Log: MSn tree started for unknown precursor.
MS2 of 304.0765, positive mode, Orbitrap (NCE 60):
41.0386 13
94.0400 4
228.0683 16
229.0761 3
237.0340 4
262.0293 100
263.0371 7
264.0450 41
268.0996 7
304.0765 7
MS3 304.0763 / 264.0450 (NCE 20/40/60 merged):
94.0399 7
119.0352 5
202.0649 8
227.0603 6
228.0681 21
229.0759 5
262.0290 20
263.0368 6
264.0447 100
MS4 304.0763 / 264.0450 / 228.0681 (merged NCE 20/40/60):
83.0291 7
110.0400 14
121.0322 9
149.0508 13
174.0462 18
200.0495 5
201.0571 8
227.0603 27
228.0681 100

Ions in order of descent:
C14H12ClFN5+, minus C3H4 gives C11H8ClFN5+, minus ClH gives C11H7FN5+
Adduct:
[M+H]+
Which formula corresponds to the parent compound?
C14H11ClFN5
Candidate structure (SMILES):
c1nc(Nc2ccc(F)c(Cl)c2)c2ncn(C3CC3)c2n1
